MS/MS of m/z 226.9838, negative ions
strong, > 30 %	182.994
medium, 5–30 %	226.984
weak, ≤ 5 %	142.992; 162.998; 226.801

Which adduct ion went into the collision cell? [M-H]-. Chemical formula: C6H4ClF3N2O2. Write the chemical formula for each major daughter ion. 182.994 C5H3ClF3N2-. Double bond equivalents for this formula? 4. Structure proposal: Cn1nc(C(=O)O)c(Cl)c1C(F)(F)F. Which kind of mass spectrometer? Orbitrap ID-X. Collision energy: 15% (normalized).
